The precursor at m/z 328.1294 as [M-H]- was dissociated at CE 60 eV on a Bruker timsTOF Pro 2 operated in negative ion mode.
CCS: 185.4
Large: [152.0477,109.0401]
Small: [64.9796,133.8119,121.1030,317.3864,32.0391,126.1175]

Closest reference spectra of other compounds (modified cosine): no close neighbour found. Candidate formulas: C17H19N3O4 (-2.7 ppm), C14H20FN3O5 (-6.1 ppm), C10H16F5N7 (-6.3 ppm); 47 CHNOPSFCl formulas within 10 ppm. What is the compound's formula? C17H19N3O4. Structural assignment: CC(NC(=O)c1ccc(=O)n(C)n1)C(Cc1ccccc1)C(=O)O.
